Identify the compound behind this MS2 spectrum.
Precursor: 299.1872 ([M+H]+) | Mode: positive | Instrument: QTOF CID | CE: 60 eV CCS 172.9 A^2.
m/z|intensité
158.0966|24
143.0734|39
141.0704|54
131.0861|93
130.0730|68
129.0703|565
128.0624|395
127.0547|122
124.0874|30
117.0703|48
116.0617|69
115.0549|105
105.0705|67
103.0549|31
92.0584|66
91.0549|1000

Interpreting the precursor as [M+H]+ gives M = 299.1872 - 1.0073, i.e. 298.1799 Da.
Formula: C17H22N4O, +1.9 ppm, RDBE 9 (one of 18 candidates at 10 ppm).
So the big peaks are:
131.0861 C10H11+, loss of C7H12N4O
129.0703 C10H9+, loss of C7H14N4O
128.0624 C10H8+, loss of C7H15N4O
127.0547 C10H7+, loss of C7H16N4O
116.0617 C9H8+, loss of C8H15N4O
115.0549 C9H7+, loss of C8H16N4O
91.0549 C7H7+, loss of C10H16N4O; benzyl/tropylium
Fragment-to-structure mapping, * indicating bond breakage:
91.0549 *C(*)c1ccccc1
Conclusion: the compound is OC1CC(c2ccccc2)N(Cc2nnc3n2CCCC3)C1, formula C17H22N4O.
